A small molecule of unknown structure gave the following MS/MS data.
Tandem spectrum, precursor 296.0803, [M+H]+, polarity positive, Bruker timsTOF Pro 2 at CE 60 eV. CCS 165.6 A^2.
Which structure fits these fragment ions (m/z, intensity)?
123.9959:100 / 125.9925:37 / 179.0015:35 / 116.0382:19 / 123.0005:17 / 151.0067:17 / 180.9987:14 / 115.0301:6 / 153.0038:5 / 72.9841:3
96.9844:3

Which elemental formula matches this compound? C13H14ClN3O3
Canonical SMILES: CCOC(=O)CN(C)C(=O)c1n[nH]c2ccc(Cl)cc12
